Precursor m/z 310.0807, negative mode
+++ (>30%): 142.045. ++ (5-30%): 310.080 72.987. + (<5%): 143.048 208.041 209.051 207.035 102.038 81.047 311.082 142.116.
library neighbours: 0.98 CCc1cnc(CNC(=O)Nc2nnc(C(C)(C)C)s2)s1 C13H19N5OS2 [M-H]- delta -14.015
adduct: [M-H]-
candidate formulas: C12H9N9O2 (+0.2 ppm), C12H17N5OS2 (+1.7 ppm), C7H17F4N5S2 (+5.9 ppm), C12H17F3NO3P (-5.9 ppm), C12H11F6N3 (+7.3 ppm); 51 CHNOPSFCl formulas within 10 ppm
formula: C12H17N5OS2
fragments: 142.045 C5H8N3S-
smiles: CCCc1nnc(NC(=O)NCc2nc(C)c(C)s2)s1
instrument: Bruker timsTOF Pro 2
collision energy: stepped 20/40/60 eV
ccs: 182.3
